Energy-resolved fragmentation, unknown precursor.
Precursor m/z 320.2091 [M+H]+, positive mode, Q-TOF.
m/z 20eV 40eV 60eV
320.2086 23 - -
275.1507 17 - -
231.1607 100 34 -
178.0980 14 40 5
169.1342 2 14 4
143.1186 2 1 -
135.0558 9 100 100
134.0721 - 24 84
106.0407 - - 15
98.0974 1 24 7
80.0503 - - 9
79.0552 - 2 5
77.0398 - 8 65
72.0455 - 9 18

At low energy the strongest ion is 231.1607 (C13H19N4+), but at high energy 135.0558 (C7H7N2O+) outgrows it.
Top-ranked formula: C16H25N5O2. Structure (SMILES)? c1(C2CC2)cc(C(=O)N2CCN(C(=O)N(C)C)CC2(C)C)n[nH]1.
